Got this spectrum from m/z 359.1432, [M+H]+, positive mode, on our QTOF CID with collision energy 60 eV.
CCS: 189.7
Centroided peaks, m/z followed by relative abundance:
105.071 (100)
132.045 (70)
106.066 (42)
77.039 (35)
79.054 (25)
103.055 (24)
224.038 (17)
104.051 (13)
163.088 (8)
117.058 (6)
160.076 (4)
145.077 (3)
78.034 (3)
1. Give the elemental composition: C19H22N2O3S
2. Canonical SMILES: O=C(c1ccc(N2CCCS2(=O)=O)cc1)N(C)C(C)c1ccccc1
